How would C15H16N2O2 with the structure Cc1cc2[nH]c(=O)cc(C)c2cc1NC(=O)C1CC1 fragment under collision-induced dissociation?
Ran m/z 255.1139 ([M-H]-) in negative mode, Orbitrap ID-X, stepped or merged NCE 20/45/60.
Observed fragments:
186.0796 8 C11H10N2O-
187.0872 33 C11H11N2O-
213.0665 6 C12H9N2O2-
237.1029 21 C15H13N2O-
255.1138 100 C15H15N2O2-
